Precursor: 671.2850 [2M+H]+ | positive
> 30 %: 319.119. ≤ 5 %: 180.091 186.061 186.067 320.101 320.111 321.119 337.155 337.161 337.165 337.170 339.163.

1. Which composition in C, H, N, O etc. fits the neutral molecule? C18H17N5O2
2. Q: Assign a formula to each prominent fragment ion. 319.119 C18H15N4O2+
3. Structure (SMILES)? Cc1cccc(NC(=O)c2ccc(-c3ncn(C)n3)cc2)c1C(N)=O
4. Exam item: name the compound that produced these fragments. 2-methyl-6-[4-(1-methyl-1H-1,2,4-triazol-3-yl)benzamido]benzamide
5. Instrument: Bruker timsTOF Pro 2
6. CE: 40 eV
7. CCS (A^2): 256.4
